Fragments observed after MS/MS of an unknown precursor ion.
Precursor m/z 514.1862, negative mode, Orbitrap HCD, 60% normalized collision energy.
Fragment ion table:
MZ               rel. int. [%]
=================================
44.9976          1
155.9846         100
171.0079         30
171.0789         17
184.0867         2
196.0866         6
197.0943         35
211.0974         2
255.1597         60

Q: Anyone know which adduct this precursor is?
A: [M+HCOO]-
Q: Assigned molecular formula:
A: C24H28ClN5O3
Q: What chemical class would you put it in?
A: Diazinanes / Piperazines
Q: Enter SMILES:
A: COc1cc(OC)c(NC(=O)Nc2ccc3nc(N4CCN(C)CC4)cc(C)c3c2)cc1Cl
